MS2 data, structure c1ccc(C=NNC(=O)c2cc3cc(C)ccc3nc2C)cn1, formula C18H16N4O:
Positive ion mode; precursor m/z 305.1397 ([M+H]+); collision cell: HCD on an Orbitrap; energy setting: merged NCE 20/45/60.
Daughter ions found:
strong (>30%): 156.0806 [C11H10N+] 157.0884 [C11H11N+] 199.0866 [C12H11N2O+] 305.1395 [C18H17N4O+]
medium (5-30%): 129.0696 144.0806 [C10H10N+] 158.0963 [C11H12N+] 171.0917 [C11H11N2+] 183.0917 [C12H11N2+] 184.0757 [C12H10NO+]
weak (<5%): 105.0446 [C6H5N2+] 130.0649 143.0728 [C10H9N+] 172.0995 [C11H12N2+] 174.0914 201.1023 [C12H13N2O+]
